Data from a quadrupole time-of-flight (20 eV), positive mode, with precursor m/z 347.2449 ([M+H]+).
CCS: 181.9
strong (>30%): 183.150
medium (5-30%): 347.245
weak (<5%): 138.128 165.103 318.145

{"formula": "C19H30N4O2", "smiles": "CC(C)CN1CCC(CNC(=O)NCCC(=O)Nc2ccccc2)C1", "name": "3-[({[1-(2-methylpropyl)pyrrolidin-3-yl]methyl}carbamoyl)amino]-N-phenylpropanamide"}
